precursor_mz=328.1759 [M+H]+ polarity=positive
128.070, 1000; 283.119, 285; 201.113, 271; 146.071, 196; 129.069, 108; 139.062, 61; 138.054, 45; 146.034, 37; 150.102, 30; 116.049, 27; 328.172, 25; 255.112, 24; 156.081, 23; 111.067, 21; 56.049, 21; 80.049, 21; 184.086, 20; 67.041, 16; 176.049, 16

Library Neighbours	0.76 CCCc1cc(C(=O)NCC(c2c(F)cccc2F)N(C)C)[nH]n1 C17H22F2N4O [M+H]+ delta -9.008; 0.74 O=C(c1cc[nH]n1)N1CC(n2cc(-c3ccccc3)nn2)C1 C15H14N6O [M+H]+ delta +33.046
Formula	C17H21N5O2
Fragments	283.119 C15H15N4O2+, 201.113 C11H13N4+, 146.071 C8H8N3+, 138.054 C7H8NO2+, 128.070 C6H10NO2+
Smiles	CCNC(=O)CCC(=O)N1CC(n2cc(-c3ccccc3)nn2)C1
Instrument	Orbitrap ID-X
Collision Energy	20% (normalized)
